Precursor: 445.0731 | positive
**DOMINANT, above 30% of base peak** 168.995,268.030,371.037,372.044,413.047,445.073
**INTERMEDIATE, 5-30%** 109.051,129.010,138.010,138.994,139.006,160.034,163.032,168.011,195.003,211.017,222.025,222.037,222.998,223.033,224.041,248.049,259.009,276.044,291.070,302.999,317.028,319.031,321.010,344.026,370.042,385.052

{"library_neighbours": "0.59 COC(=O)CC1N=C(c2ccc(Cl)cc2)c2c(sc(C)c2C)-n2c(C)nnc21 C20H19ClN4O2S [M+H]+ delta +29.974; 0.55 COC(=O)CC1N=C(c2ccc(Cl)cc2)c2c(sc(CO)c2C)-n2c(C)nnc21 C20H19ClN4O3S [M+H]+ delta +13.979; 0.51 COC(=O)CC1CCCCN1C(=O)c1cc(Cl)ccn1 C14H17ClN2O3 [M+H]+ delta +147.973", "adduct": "[M+H]+", "formula": "C20H17ClN4O4S", "fragments": "413.047 C19H14ClN4O3S+, 385.052 C18H14ClN4O2S+, 371.037 C17H12ClN4O2S+, 291.070 C16H11N4S+, 248.049 C11H10N3O2S+", "smiles": "COC(=O)CC1N=C(c2ccc(Cl)cc2)c2c(sc(C(=O)O)c2C)-n2c(C)nnc21", "name": "PROTAC BET-binding moiety 2", "instrument": "Orbitrap ID-X, MSn scans merged into one pseudo-MS2", "collision_energy": "stepped or merged NCE 20/30/40/60"}
